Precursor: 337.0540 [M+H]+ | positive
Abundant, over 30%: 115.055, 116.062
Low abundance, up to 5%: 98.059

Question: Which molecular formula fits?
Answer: C15H17BrN2O2
Question: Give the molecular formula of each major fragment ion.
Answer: 116.062 C9H8+, 115.055 C9H7+
Question: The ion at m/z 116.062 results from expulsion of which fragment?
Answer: C6H10BrN2O2
Question: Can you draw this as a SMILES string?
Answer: C1CC(NC(=O)C2CC(=O)N(C)C2)c2cccc(Br)c21
Question: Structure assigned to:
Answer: N-(4-bromo-2,3-dihydro-1H-inden-1-yl)-1-methyl-5-oxopyrrolidine-3-carboxamide
Question: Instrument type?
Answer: Bruker timsTOF Pro 2
Question: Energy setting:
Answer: 60 eV
Question: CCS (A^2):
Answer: 177.8
